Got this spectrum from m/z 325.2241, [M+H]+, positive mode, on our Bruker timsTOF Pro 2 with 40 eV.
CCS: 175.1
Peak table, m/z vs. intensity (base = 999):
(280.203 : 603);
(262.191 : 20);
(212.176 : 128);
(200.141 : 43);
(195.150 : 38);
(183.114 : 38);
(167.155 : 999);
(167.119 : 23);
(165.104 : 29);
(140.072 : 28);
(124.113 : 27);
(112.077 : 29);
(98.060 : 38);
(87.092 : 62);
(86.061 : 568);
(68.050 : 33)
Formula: C16H28N4O3
Smiles: NC(=O)C1(N2CCN(C(=O)C3CC(O)CN3)CC2)CCCCC1
